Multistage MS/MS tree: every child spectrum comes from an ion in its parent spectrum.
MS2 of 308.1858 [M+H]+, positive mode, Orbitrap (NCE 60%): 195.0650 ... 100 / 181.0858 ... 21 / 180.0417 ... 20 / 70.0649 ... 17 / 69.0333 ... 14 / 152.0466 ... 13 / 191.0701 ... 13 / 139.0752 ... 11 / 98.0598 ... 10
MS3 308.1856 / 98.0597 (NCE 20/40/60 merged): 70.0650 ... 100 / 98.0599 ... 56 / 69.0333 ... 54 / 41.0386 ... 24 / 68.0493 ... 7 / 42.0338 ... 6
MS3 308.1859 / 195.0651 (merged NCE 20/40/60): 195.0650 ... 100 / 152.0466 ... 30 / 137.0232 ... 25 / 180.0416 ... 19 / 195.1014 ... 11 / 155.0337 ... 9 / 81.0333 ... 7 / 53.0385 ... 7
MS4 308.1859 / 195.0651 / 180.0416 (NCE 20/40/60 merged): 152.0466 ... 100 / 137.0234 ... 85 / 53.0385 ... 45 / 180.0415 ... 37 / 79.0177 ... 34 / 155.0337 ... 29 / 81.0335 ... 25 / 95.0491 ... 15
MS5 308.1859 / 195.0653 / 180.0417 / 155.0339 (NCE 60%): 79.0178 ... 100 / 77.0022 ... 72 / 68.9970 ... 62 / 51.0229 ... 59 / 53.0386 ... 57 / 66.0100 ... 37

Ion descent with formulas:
C17H26NO4+, minus C12H18O3 gives C5H8NO+
C17H26NO4+, minus C7H15N gives C10H11O4+, minus CH3 gives C9H8O4+, minus C2H gives C7H7O4+
{"formula": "C17H25NO4", "class": "Carbonyl compounds", "smiles": "COc1cc(OC)c(C(=O)CCCN2CCCC2)c(OC)c1", "name": "Buflomedil"}
